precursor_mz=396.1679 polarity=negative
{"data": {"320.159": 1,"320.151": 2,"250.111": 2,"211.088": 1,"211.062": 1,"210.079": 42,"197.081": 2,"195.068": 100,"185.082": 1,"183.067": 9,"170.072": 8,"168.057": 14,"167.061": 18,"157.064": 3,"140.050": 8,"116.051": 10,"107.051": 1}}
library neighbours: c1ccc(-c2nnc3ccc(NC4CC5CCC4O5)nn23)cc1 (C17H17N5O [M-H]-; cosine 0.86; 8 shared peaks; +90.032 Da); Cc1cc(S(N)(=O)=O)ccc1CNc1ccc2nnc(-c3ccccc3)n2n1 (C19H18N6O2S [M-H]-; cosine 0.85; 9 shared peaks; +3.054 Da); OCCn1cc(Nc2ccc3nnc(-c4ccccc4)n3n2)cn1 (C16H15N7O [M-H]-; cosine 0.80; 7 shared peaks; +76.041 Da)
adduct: [M+HCOO]-
candidate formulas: C19H21N5O2 (+0.5 ppm), C16H30FNO2S2 (-1.4 ppm), C17H26N3O3P (-4.2 ppm), C13H23F2N5O4 (-6.0 ppm), C15H27ClFN3O3 (-8.0 ppm); 40 CHNOPSFCl formulas within 10 ppm
formula: C19H21N5O2
fragments: 210.079 C11H8N5-; 195.068 C11H7N4-
groups: alcohol, benzene ring
smiles: OC1C2CC(CNc3ccc4nnc(-c5ccccc5)n4n3)C(C2)C1O
instrument: Bruker timsTOF Pro 2
collision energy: 60 eV
ccs: 194.3
